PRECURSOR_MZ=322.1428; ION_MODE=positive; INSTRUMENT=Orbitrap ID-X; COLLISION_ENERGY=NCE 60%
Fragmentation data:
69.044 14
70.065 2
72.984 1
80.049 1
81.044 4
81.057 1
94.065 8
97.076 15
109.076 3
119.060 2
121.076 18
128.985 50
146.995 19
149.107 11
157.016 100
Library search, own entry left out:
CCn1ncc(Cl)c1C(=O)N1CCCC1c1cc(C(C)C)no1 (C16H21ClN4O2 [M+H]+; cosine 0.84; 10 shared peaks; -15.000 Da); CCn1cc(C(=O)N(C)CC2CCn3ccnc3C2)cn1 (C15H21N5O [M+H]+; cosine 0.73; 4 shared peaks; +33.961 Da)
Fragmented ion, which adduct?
[M+H]+
Determine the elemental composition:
C15H20ClN5O
MS2 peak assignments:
157.016 C6H6ClN2O+, 128.985 C4H2ClN2O+, 121.076 C7H9N2+, 97.076 C5H9N2+, 69.044 C3H5N2+
Resolved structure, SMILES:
CCn1nccc1C1CCCN1C(=O)c1c(Cl)cnn1CC
Title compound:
5-[1-(4-CHLORO-1-ETHYL-1H-PYRAZOLE-5-CARBONYL)PYRROLIDIN-2-YL]-1-ETHYL-1H-PYRAZOLE
